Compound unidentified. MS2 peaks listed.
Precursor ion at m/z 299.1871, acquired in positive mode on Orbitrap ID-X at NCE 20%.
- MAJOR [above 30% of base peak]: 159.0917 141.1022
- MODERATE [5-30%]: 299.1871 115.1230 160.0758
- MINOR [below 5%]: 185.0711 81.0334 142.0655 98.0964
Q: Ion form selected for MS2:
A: [M+H]+
Q: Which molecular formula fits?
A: C17H22N4O
Q: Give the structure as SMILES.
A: CN1CCCC1CNC(=O)NCc1cccc2cccnc12
